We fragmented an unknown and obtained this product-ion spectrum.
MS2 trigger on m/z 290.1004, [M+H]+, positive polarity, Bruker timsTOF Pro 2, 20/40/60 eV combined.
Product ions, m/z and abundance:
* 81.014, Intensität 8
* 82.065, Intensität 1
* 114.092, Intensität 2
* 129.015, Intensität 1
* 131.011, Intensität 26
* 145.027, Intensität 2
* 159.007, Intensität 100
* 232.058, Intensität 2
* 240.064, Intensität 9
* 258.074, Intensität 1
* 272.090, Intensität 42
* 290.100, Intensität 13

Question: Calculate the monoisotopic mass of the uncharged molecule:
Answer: 289.0926
Question: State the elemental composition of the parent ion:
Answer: C13H15F3NO3+
Question: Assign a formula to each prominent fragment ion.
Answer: 272.090 C13H13F3NO2+, 240.064 C12H9F3NO+, 131.011 C6H2F3+
Question: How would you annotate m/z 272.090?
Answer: C13H13F3NO2+
Question: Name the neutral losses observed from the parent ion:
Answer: H2O (water) to 272.090
Question: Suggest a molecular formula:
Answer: C13H14F3NO3
Question: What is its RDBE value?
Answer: 6
Question: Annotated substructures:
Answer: amide, alcohol, methoxy, benzene ring, pyrrolidine, aryl fluoride
Question: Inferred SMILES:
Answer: COC1CC(CO)N(C(=O)c2ccc(F)c(F)c2F)C1
